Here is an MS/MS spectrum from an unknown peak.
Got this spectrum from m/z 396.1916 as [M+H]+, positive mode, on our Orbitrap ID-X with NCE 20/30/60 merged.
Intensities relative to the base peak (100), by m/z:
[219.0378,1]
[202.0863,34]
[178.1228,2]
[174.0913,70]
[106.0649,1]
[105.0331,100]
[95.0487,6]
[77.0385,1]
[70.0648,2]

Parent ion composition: C22H26N3O4+. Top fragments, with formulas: 202.0863 C12H12NO2+, 174.0913 C11H12NO+, 105.0331 C7H5O+, 95.0487 C6H7O+. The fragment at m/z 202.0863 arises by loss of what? C10H14N2O2. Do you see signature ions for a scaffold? 105.0331 = benzoyl. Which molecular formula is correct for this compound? C22H25N3O4. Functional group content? amide; benzene ring; piperidine; pyrrolidine; furan. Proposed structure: O=C(NC1CCN(C(=O)c2ccoc2)CC1)C1CCCN1C(=O)c1ccccc1.
